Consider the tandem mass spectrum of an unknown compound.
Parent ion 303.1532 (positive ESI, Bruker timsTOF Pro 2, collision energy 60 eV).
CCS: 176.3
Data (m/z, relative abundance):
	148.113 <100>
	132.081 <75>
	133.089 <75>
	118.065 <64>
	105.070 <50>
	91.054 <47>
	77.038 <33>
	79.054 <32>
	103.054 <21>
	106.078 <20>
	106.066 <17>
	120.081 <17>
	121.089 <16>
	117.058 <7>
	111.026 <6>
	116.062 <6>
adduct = [M+H]+
neutral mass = 302.1453
precursor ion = C17H23N2OS+
fragments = 148.113 C10H14N+, 133.089 C9H11N+, 132.081 C9H10N+, 118.065 C8H8N+, 105.070 C8H9+, 103.054 C8H7+, 91.054 C7H7+, 77.038 C6H5+
diagnostic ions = 77.038 = phenyl
formula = C17H22N2OS
rdbe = 8
groups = amide, aniline nitrogen, benzene ring, thiophene
smiles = c1c(C)cc(NC(C)C(=O)NCCc2cccs2)cc1C
name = 2-[(3,5-dimethylphenyl)amino]-N-[2-(thiophen-2-yl)ethyl]propanamide
